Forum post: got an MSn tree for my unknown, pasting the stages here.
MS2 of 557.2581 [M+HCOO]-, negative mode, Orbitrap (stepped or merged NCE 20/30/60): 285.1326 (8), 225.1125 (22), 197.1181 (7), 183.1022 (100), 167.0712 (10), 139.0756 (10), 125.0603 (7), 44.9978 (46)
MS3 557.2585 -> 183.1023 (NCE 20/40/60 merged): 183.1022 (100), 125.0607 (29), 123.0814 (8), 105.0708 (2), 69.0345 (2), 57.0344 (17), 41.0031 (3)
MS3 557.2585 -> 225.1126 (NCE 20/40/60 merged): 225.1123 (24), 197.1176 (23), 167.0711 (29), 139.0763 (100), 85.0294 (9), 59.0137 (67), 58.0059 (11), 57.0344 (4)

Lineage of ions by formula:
C27H41O12- -(C17H26O9)-> C10H15O3-
C27H41O12- -(C15H24O8)-> C12H17O4-
{"formula": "C26H40O10", "class": "Lipids and lipid-like molecules / Saccharolipids", "smiles": "CC(C)(O)C1CC=C(C(=O)OCC2OC(OC(=O)C3=CCC(C(C)(C)O)CC3)C(O)C(O)C2O)CC1", "name": "Cuniloside B"}
